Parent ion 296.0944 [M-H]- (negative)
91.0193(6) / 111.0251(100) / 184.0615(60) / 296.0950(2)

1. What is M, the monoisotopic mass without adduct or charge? 297.1013
2. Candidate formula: C14H16FNO5
3. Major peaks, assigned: 184.0615 C8H10NO4-, 111.0251 C6H4FO-, 91.0193 C6H3O-
4. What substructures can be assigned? carboxylic acid, amide, benzene ring, morpholine, aryl fluoride
5. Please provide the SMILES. O=C(O)C1CN(C(=O)CCOc2ccccc2F)CCO1
6. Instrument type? Bruker timsTOF Pro 2
7. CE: stepped 20/40/60 eV
8. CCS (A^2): 165.6
